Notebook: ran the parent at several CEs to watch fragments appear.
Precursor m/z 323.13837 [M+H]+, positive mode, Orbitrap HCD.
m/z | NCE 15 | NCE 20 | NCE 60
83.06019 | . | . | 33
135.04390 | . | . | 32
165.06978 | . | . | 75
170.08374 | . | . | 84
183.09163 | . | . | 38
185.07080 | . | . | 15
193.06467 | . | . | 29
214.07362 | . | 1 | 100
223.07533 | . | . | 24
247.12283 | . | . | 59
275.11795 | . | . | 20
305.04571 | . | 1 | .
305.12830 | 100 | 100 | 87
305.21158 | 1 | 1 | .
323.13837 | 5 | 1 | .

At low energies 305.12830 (C19H17N2O2+) dominates the spectrum; 214.07362 (C12H10N2O2+) does so at high energies.
1. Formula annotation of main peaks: 305.12830 C19H17N2O2+; 275.11795 C18H15N2O+; 247.12283 C17H15N2+; 223.07533 C15H11O2+; 214.07362 C12H10N2O2+; 193.06467 C14H9O+; 185.07080 C11H9N2O+; 183.09163 C12H11N2+
2. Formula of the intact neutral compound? C19H18N2O3
3. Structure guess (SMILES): Cn1ccnc1CC(O)(c1ccccc1)c1ccc2c(c1)OCO2
